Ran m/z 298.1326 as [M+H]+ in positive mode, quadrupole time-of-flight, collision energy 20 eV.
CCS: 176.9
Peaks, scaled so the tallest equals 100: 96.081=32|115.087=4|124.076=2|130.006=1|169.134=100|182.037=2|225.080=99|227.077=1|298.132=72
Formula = C14H20ClN3O2
Smiles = CN(C)C(=O)CN1CCC(Oc2cncc(Cl)c2)CC1
